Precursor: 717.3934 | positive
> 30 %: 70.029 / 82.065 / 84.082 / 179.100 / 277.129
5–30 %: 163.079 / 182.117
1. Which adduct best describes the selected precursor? [2M+H]+
2. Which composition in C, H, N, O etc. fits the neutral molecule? C18H23FN6O
3. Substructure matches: amide, secondary amine, aniline nitrogen, benzene ring, piperidine, piperazine, aryl fluoride
4. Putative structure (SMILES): O=C(c1cn(C2CCNCC2)nn1)N1CCN(c2ccc(F)cc2)CC1
5. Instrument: Bruker timsTOF Pro 2
6. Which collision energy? 60 eV
7. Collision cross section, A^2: 283.0
